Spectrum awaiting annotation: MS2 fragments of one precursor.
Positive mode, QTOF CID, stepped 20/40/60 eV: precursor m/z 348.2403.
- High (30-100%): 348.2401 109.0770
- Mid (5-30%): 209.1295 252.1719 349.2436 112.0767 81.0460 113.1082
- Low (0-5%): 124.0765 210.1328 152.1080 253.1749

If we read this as [M+H]+, the neutral should be 348.2403 - 1.0073 = 347.2330 Da.
Formula: C18H29N5O2, +2.6 ppm, RDBE 7 (one of 13 candidates at 10 ppm).
Interpreting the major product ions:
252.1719 C13H22N3O2+, loss of C5H8N2
209.1295 C11H17N2O2+, loss of C7H13N3
112.0767 C6H10NO+, loss of C12H20N4O
109.0770 C6H9N2+, loss of C12H21N3O2
81.0460 C4H5N2+, loss of C14H25N3O2
Candidate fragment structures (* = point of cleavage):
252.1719 *CN1CCCN(C(=O)C2(C(=O)NC)CCC2)CC1
112.0767 *C1(C(=O)NC)CCC1
109.0770 *Cc1nccn1CC
Compound: CCn1ccnc1CN1CCCN(C(=O)C2(C(=O)NC)CCC2)CC1; Formula: C18H29N5O2
